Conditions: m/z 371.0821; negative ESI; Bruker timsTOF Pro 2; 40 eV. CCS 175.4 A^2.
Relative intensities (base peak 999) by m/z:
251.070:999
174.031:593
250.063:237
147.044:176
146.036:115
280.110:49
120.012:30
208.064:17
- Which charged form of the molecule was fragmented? [M-H]-
- Best-fit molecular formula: C17H16N4O4S
- Annotated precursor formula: C17H15N4O4S-
- SMILES: O=C(Nc1ccc2[nH]c(=O)[nH]c2c1)c1cccc(S(=O)(=O)NC2CC2)c1
- Annotated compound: 3-(cyclopropylsulfamoyl)-N-(2-oxo-2,3-dihydro-1H-1,3-benzodiazol-5-yl)benzamide
